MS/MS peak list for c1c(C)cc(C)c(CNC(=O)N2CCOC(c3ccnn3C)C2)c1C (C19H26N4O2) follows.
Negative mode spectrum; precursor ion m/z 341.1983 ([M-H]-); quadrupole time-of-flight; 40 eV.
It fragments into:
- S [above 30% of base peak]: 81.0454 [C4H5N2-], 84.0454 [C4H6NO-], 136.0875 [C7H10N3-]
- M [5-30%]: 111.0560 [C5H7N2O-], 122.0720 [C6H8N3-], 123.0554 [C6H7N2O-], 134.0705 [C7H8N3-], 166.0987 [C8H12N3O-]
- W [below 5%]: 95.0644, 121.0758 [C7H9N2-]
